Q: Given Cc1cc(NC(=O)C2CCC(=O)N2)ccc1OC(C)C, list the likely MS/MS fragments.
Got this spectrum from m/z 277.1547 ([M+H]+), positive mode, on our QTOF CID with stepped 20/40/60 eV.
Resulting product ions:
77.0389 6 C6H5+
79.0545 4 C6H7+
84.0448 68 C4H6NO+
107.0495 12 C7H7O+
109.0527 25
124.0763 57 C7H10NO+
166.1232 100 C10H16NO+
235.1081 9 C12H15N2O3+
277.1550 8 C15H21N2O3+
CCS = 175.1
